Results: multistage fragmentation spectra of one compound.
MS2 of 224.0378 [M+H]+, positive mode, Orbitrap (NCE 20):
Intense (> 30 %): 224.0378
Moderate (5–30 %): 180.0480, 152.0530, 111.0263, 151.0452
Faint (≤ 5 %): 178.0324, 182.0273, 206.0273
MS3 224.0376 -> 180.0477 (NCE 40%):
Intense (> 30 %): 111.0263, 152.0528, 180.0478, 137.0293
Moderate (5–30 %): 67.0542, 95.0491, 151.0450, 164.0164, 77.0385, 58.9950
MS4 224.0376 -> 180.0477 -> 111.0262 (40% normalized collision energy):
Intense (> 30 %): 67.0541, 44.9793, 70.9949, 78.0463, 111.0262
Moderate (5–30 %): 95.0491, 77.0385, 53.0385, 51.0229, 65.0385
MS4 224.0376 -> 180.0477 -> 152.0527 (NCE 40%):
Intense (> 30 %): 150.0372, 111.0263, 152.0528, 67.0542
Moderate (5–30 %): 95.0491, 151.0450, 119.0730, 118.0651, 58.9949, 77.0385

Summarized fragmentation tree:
C10H10NO3S+ -(CO2)-> C9H10NOS+ -(CO)-> C8H10NS+
Q: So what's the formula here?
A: C10H9NO3S
Q: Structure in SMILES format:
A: Cc1nc(-c2cc(C(=O)O)oc2C)cs1
